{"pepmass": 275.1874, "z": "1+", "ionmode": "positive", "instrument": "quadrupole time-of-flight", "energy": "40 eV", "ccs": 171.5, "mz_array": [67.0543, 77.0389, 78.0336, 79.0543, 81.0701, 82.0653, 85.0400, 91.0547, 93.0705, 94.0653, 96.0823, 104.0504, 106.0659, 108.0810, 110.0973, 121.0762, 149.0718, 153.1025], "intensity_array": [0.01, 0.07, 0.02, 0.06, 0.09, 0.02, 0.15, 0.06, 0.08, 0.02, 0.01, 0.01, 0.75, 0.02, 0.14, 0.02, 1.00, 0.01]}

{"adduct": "[M+H]+", "formula": "C15H22N4O", "groups": "primary amine, urea, pyridine, pyrrolidine", "smiles": "n1cccc(CNC(=O)N2CC(N)C3(CCC3)C2)c1C", "name": "8-amino-N-[(2-methylpyridin-3-yl)methyl]-6-azaspiro[3.4]octane-6-carboxamide"}
